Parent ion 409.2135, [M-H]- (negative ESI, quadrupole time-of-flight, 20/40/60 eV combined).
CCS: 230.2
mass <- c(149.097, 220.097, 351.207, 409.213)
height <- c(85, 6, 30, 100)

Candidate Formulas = C24H30N2O4 (+0.5 ppm), C21H34ClF3O2 (+2.0 ppm), C20H37F2O2PS (-3.0 ppm); 80 CHNOPSFCl formulas within 10 ppm
Formula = C24H30N2O4
Precursor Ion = C24H29N2O4-
Groups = amide; alcohol; benzene ring; piperidine
Smiles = c1ccc(C(=O)N2CCCC(O)C2)cc1NC(=O)COc1cc(C)ccc1C(C)C
